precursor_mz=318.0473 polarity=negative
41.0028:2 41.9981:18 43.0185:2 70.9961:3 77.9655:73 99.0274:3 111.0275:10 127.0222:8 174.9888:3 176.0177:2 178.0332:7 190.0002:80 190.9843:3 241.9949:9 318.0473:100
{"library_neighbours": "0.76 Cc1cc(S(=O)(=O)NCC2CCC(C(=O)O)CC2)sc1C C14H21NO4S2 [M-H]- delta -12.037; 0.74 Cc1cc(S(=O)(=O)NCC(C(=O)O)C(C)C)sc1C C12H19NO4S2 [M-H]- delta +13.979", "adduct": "[M-H]-", "formula": "C12H17NO5S2", "fragments": "190.0002 C6H8NO2S2-, 77.9655 NO2S-, 41.9981 CNO-", "smiles": "Cc1cc(S(=O)(=O)NC(=O)CC2OCCCO2)sc1C", "instrument": "Orbitrap ID-X, MSn scans merged into one pseudo-MS2", "collision_energy": "stepped or merged NCE 20/40/45/60"}
